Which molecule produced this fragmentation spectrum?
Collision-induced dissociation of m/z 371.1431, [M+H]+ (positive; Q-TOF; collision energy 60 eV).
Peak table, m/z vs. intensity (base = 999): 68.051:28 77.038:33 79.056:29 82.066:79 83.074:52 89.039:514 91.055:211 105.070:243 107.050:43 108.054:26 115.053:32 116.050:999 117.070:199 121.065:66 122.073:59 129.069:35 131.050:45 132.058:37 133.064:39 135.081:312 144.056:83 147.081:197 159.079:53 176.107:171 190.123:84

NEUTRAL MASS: 370.1351
PRECURSOR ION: C20H23N2O3S+
FRAGMENTS: 176.107 C11H14NO+; 147.081 C10H11O+; 135.081 C9H11O+; 117.070 C9H9+; 116.050 C8H6N+; 105.070 C8H9+; 91.055 C7H7+; 89.039 C7H5+
DIAGNOSTIC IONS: 91.055 = benzyl/tropylium
FORMULA: C20H22N2O3S
RDBE: 11
GROUPS: methoxy, nitrile, sulfonamide, benzene ring, piperidine
NAME: 4-{[4-(3-methoxyphenyl)piperidin-1-yl]sulfonyl}-3-methylbenzonitrile
SMILES: COc1cccc(C2CCN(S(=O)(=O)c3ccc(C#N)cc3C)CC2)c1
